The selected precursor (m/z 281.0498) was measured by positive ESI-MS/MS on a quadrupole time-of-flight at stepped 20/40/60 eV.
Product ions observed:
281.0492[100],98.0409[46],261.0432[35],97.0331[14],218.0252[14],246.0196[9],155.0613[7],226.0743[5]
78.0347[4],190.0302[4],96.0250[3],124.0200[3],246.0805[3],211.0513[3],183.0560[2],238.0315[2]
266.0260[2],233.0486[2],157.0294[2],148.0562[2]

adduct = [M+H]+
formula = C13H10ClFN2O2
name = N-(4-chloro-3-methoxyphenyl)-3-fluoropyridine-4-carboxamide
smiles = COc1cc(NC(=O)c2ccncc2F)ccc1Cl
